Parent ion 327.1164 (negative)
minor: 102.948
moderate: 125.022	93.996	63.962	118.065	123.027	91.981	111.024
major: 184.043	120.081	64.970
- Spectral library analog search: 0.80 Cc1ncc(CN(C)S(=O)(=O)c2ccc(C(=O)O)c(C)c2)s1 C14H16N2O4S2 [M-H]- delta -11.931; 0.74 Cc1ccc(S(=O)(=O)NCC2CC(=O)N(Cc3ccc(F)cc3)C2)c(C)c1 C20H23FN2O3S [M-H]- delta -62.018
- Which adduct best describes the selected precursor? [M-H]-
- Monoisotopic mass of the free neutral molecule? 328.1245
- Candidate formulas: C15H18F2N2O4 (+0.6 ppm), C11H17FN8OS (+2.0 ppm), C18H20N2O2S (-2.7 ppm); 32 CHNOPSFCl formulas within 5 ppm
- Molecular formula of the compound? C18H20N2O2S
- Rings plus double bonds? 10
- SMILES: Cc1ccc(S(=O)(=O)N(C)CCc2c[nH]c3ccccc23)cc1
- Instrument: Orbitrap ID-X
- Collision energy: NCE 60%
